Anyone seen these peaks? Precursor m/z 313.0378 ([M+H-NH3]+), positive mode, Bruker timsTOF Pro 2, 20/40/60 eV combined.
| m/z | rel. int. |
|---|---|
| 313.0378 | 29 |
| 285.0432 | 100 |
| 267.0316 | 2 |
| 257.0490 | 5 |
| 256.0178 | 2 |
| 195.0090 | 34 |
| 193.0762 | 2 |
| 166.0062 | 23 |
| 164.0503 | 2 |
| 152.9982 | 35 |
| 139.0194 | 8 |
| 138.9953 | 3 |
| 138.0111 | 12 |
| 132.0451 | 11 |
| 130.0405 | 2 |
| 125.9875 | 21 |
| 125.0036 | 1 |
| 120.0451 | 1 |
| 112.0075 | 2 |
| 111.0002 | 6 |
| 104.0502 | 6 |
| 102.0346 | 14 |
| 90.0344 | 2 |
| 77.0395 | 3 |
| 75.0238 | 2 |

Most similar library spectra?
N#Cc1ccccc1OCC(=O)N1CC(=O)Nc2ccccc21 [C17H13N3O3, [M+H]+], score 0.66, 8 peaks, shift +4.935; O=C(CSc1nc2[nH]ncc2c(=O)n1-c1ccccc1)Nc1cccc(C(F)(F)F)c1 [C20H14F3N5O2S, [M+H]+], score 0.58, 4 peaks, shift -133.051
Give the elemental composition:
C16H12ClN3O3
Q: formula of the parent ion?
C16H10ClN2O3+
Fragment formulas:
285.0432 C15H10ClN2O2+; 166.0062 C8H5ClNO+; 102.0346 C7H4N+
What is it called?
2-chloro-6-[2-(2-cyanophenoxy)acetamido]benzamide
Write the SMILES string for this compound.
N#Cc1ccccc1OCC(=O)Nc1cccc(Cl)c1C(N)=O
